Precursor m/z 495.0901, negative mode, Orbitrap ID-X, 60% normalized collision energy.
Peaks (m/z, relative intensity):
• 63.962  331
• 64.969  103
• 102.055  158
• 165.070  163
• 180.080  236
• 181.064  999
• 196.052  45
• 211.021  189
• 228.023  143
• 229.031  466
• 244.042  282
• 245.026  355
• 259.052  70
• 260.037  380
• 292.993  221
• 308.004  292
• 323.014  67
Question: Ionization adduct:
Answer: [M-H]-
Question: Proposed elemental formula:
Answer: C21H24N2O8S2
Question: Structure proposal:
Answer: CCC(NS(=O)(=O)c1ccc2c(c1)Cc1cc(S(=O)(=O)NC(CC)C(=O)O)ccc1-2)C(=O)O
